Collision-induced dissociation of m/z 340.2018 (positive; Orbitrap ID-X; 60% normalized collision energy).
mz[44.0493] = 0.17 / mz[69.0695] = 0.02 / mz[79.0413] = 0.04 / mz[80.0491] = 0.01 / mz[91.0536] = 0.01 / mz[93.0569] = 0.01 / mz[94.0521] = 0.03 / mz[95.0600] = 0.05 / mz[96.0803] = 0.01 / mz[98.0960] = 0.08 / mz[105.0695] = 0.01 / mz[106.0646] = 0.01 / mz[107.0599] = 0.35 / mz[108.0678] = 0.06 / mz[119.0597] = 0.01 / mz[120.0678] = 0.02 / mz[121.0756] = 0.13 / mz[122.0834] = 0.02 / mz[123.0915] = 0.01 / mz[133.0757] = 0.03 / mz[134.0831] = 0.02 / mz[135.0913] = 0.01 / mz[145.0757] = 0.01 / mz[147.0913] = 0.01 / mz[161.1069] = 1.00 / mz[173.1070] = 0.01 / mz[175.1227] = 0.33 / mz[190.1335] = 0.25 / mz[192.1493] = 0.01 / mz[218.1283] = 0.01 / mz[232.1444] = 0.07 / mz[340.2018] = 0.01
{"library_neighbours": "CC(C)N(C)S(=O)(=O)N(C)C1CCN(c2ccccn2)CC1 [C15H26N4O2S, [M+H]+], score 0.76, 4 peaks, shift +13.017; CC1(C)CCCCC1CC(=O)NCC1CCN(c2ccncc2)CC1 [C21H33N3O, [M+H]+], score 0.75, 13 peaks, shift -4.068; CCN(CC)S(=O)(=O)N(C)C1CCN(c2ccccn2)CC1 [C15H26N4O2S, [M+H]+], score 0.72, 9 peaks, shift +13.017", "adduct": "[M+H]+", "formula": "C20H25N3O2", "precursor_ion": "C20H26N3O2+", "fragments": "175.1227 C11H15N2+, 161.1069 C10H13N2+, 107.0599 C6H7N2+", "smiles": "C(=O)(COc1ccccc1C)NCC1CCN(c2ccncc2)CC1"}
